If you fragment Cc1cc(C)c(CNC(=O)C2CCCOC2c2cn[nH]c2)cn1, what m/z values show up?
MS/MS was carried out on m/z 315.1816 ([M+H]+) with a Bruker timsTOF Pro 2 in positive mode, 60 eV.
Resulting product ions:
- Tall [> 30 %]: 120.081
- Medium [5–30 %]: 77.039; 80.050; 91.054; 92.050; 93.070; 105.057; 163.087
- Short [≤ 5 %]: 79.055; 81.045; 103.054; 108.081
Collision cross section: 171.2
